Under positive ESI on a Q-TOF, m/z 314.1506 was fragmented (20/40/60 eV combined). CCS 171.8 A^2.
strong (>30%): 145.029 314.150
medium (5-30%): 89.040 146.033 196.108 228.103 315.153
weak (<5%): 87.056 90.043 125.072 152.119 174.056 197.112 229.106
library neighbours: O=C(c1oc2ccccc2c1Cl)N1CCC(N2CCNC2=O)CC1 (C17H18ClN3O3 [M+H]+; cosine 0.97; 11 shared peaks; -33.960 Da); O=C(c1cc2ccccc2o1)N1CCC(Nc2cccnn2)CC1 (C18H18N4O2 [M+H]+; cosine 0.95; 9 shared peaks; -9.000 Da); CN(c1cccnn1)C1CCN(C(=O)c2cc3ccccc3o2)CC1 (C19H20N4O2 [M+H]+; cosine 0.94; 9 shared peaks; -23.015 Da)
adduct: [M+H]+
formula: C17H19N3O3
fragments: 228.103 C14H14NO2+, 196.108 C9H14N3O2+, 145.029 C9H5O2+, 89.040 C7H5+
name: 1-[1-(1-benzofuran-2-carbonyl)piperidin-4-yl]imidazolidin-2-one
smiles: O=C(c1cc2ccccc2o1)N1CCC(N2CCNC2=O)CC1
